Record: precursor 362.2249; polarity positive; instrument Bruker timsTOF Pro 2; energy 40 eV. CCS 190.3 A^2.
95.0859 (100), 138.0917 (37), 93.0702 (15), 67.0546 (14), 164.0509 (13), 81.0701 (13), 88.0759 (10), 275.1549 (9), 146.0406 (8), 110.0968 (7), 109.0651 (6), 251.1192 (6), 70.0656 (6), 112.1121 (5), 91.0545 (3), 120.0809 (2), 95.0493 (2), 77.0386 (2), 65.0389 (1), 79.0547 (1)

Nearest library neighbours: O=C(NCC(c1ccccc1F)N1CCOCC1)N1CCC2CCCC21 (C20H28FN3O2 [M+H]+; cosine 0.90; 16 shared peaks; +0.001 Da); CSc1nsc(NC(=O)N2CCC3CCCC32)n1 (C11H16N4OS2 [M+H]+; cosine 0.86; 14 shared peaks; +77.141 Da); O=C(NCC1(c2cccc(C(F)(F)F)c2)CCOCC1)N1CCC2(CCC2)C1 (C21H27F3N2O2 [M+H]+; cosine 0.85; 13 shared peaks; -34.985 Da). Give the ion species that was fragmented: [M+H]+. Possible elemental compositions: C22H32ClNO (+1.1 ppm), C12H27N9O4 (-2.7 ppm), C20H28FN3O2 (+3.0 ppm), C14H30F3N3O4 (-3.4 ppm), C18H27F4N3 (+9.7 ppm); 28 CHNOPSFCl formulas within 10 ppm. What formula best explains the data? C20H28FN3O2. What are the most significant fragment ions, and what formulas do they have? 275.1549 C16H20FN2O+, 164.0509 C9H7FNO+, 138.0917 C8H12NO+, 95.0859 C7H11+, 93.0702 C7H9+, 88.0759 C4H10NO+, 81.0701 C6H9+, 67.0546 C5H7+. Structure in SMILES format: O=C(NCC(c1ccccc1F)N1CCOCC1)N1CCC(C2CC2)C1.
